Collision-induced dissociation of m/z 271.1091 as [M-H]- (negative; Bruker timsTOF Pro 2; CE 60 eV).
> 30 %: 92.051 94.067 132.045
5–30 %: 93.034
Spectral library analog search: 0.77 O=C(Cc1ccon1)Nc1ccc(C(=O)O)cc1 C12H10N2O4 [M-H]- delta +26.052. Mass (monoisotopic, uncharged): 272.1161. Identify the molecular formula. C15H16N2O3. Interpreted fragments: 132.045 C8H6NO-; 94.067 C6H8N-; 93.034 C6H5O-; 92.051 C6H6N-. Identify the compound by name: 3-(1-cyanocyclopentaneamido)-4-methylbenzoic acid. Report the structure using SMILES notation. C1CCCC1(C#N)C(=O)Nc1cc(C(=O)O)ccc1C.
